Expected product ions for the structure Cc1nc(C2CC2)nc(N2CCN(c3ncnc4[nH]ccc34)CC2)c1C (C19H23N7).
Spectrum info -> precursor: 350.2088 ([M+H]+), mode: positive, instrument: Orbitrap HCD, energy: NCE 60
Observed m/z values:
abundant:
187.0980
less abundant:
118.0398 / 161.0821 / 190.1340
low abundance:
70.0649 / 82.0649 / 136.0504 / 147.0914 / 164.1184 / 172.0745
